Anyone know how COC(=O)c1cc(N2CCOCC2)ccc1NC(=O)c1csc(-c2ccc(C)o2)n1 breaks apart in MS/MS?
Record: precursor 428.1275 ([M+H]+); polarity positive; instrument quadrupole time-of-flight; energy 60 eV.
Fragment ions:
118.065=2.7 = C8H8N+
120.045=100.0 = C7H6NO+
131.064=3.5
150.091=2.8 = C9H12NO+
164.017=18.5 = C8H6NOS+
175.087=5.6 = C10H11N2O+
187.051=3.0 = C10H7N2O2+
192.012=45.6 = C9H6NO2S+
194.009=3.0
203.081=2.6 = C11H11N2O2+
217.097=3.7 = C12H13N2O2+
219.077=3.1 = C11H11N2O3+
228.089=4.1
245.091=2.7 = C13H13N2O3+
261.070=4.5
368.107=3.6 = C19H18N3O3S+
